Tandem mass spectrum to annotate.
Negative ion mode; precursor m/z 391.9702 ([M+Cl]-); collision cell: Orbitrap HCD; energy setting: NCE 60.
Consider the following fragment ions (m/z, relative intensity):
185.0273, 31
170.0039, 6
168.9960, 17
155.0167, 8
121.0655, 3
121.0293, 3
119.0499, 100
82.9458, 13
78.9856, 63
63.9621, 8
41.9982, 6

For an [M+Cl]- ion, the uncharged species has mass 391.9702 - 34.9694 = 357.0008 Da.
Formula: C12H14Cl2FNO4S, +0.9 ppm, RDBE 5 (one of 72 candidates at 5 ppm).
Fragments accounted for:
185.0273 C8H9O3S-, loss of C4H5Cl3FNO
168.9960 C7H5O3S-, loss of C5H9Cl3FNO
155.0167 C7H7O2S-, loss of C5H7Cl3FNO2
82.9458 CHCl2-, loss of C11H13ClFNO4S
78.9856 CH3O2S-, loss of C11H11Cl3FNO2
63.9621 O2S-, loss of C12H14Cl3FNO2
41.9982 CNO-, loss of C11H14Cl3FO3S; cyanate
Substructure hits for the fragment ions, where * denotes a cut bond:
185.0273 *C(O)c1ccc(S(C)(=O)=O)cc1
168.9960 *C(O)c1ccc(S(*)(=O)=O)cc1
155.0167 *c1ccc(S(C)(=O)=O)cc1
78.9856 *S(C)(=O)=O
Identified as Florfenicol (C12H14Cl2FNO4S); SMILES: CS(=O)(=O)c1ccc(C(O)C(CF)NC(=O)C(Cl)Cl)cc1
Q: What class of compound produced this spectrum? Benzenoids > Benzene and substituted derivatives > Benzenesulfonyl compounds
